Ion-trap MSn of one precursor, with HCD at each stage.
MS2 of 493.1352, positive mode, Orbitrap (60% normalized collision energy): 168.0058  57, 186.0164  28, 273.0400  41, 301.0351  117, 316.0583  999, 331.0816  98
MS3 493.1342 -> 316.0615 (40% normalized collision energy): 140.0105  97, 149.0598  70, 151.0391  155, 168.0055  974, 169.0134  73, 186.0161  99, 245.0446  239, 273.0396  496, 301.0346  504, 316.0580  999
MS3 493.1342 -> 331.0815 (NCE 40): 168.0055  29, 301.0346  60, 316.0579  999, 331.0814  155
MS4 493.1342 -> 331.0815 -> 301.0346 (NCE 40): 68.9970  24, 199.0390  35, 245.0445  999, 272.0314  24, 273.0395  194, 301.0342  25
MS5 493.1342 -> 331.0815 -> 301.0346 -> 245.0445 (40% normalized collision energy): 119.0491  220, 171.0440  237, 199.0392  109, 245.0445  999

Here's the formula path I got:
C23H25O12+ -(C6H10O5)-> C17H15O7+ -(C2H6)-> C15H9O7+ -(C2O2)-> C13H9O5+
Which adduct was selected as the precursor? [M+H]+
Based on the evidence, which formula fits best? C23H24O12
Class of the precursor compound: Phenylpropanoids and polyketides > Flavonoids > Flavonoid glycosides
Common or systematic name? jaceoside
Deduced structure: COc1cc(-c2cc(=O)c3c(O)c(OC)c(OC4OC(CO)C(O)C(O)C4O)cc3o2)ccc1O
